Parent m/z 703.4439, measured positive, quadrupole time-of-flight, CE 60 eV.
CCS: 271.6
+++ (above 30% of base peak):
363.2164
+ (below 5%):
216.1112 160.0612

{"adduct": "[2M+Na]+", "formula": "C20H28N4O", "fragments": "363.2164 C20H28N4NaO+", "rdbe": "9", "smiles": "C(c1ccccc1)N1CCCN(C(=O)c2cn(C(C)C)cn2)C(C)C1"}
